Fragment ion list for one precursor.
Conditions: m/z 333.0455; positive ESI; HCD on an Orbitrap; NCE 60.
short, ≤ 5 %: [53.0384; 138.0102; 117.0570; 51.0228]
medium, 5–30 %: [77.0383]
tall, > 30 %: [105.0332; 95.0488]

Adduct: [M+H]+
Formula: C16H13ClN2O2S
Smiles: O=C(c1ccccc1)N1CC(O)N(c2ccc(Cl)cc2)C1=S
Name: 1-benzoyl-3-(4-chlorophenyl)-4-hydroxy-2-imidazolidinethione
